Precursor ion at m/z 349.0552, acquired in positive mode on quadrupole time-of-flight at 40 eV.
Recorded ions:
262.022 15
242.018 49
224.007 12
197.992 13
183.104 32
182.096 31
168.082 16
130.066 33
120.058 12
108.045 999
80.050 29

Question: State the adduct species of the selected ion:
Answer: [M+H]+
Question: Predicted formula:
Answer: C16H17BrN2O2
Question: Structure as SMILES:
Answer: Cc1[nH]ccc1C(=O)N1CCOC(c2ccccc2Br)C1
Question: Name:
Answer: 2-(2-bromophenyl)-4-(2-methyl-1H-pyrrole-3-carbonyl)morpholine
